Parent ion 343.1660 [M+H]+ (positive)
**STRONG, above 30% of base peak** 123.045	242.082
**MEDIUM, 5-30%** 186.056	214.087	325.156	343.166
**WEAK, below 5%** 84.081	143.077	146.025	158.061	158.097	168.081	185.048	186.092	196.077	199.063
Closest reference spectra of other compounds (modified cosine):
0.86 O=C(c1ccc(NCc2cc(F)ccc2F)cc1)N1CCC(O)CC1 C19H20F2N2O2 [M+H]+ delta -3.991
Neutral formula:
C19H22N2O4
Major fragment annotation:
325.156 C19H21N2O3+; 242.082 C14H12NO3+; 214.087 C13H12NO2+; 186.092 C12H12NO+; 186.056 C11H8NO2+; 158.061 C10H8NO+; 123.045 C7H7O2+
Observed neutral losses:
H2O (water) to 325.156
Diagnostic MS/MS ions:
84.081 = tetrahydropyridinium (piperidine type)
Proposed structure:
CCc1ccc(C(=O)Nc2cccc(C(=O)N3CCCC(O)C3)c2)o1
What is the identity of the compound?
5-ethyl-N-[3-(3-hydroxypiperidine-1-carbonyl)phenyl]furan-2-carboxamide
Which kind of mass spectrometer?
Bruker timsTOF Pro 2
CE:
20/40/60 eV combined
Collision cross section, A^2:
186.0
